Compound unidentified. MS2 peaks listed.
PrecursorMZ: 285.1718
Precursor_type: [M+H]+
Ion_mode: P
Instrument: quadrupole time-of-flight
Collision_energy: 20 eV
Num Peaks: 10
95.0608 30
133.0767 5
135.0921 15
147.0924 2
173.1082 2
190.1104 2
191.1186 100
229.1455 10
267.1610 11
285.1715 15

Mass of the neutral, [M+H]+ basis: 285.1718 - 1.0073 = 284.1645 Da
At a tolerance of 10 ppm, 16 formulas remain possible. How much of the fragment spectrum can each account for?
C13H21FN4O2 -1.2 ppm, 93%
C8H22ClFN8 +1.8 ppm, 58%
C16H20N4O +2.9 ppm, 100%
C14H25N2O2P -3.0 ppm, 87%
C13H24N4OS -9.0 ppm, 87%
Fragment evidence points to C16H20N4O; deviation +2.9 ppm, 9 rings plus double bonds.
Product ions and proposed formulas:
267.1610 C16H19N4+, loss of water (H2O)
229.1455 C13H17N4+, loss of C3H4O
191.1186 C11H15N2O+, loss of C5H6N2
135.0921 C8H11N2+, loss of C8H10N2O
95.0608 C5H7N2+, loss of C11H14N2O
Parts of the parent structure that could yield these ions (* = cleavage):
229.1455 *CN(Cc1n[nH]cc1C)c1ccccc1N(*)C
191.1186 *N1CC(C)C(=O)N(C)c2ccccc21
95.0608 *Cc1n[nH]cc1C
Solution: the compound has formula C16H20N4O and SMILES Cc1c[nH]nc1CN1CC(C)C(=O)N(C)c2ccccc21.
